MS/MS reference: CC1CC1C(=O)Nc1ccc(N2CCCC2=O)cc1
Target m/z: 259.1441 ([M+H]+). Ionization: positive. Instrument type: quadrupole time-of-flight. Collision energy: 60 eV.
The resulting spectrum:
| m/z (Th) | height | ion |
| ----- | ----- | ----- |
| 69.0336 | 253 | C4H5O+ |
| 77.0385 | 258 | C6H5+ |
| 80.0495 | 228 | C5H6N+ |
| 83.0491 | 502 | C5H7O+ |
| 92.0494 | 427 | C6H6N+ |
| 93.0573 | 615 | C6H7N+ |
| 94.0649 | 384 | C6H8N+ |
| 104.0494 | 212 | C7H6N+ |
| 106.0656 | 297 | C7H8N+ |
| 107.0604 | 936 | C6H7N2+ |
| 115.0546 | 216 | C9H7+ |
| 117.0575 | 256 | C8H7N+ |
| 118.0643 | 149 | C8H8N+ |
| 119.0615 | 278 | C7H7N2+ |
| 121.0767 | 999 | C7H9N2+ |
| 130.0657 | 183 | C9H8N+ |
| 133.0763 | 171 | C8H9N2+ |
| 145.0758 | 149 | C9H9N2+ |
| 147.0925 | 149 | C9H11N2+ |
| 177.1020 | 155 | C10H13N2O+ |
Collision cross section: 167.8
